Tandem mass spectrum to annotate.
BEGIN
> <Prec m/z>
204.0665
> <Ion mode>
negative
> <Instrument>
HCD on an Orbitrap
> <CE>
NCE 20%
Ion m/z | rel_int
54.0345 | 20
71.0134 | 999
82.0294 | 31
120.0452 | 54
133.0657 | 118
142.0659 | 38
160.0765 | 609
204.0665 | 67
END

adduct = [M-H]-
formula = C11H11NO3
smiles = c1ccccc1C(=O)N1CCC1C(=O)O
